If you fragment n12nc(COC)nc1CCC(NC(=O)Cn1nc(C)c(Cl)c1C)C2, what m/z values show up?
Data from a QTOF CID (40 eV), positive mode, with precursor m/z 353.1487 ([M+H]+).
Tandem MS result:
134.0716 [100] 136.0872 [3] 143.0374 [18] 179.0935 [8] 186.0436 [4] 321.1233 [17]
CCS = 182.0
